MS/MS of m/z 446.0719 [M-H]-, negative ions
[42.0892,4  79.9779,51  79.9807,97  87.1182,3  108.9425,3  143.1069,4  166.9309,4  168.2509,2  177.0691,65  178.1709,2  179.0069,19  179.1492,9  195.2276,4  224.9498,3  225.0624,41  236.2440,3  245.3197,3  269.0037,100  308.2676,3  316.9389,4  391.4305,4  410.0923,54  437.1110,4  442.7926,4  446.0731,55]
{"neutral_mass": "447.0786", "formula": "C18H23Cl2N3O4S", "smiles": "NS(=O)(=O)CC1CCCN(C(=O)C2CCCN2C(=O)c2cc(Cl)cc(Cl)c2)C1", "name": "{1-[1-(3,5-dichlorobenzoyl)pyrrolidine-2-carbonyl]piperidin-3-yl}methanesulfonamide", "instrument": "Bruker timsTOF Pro 2", "collision_energy": "40 eV", "ccs": "210.0"}
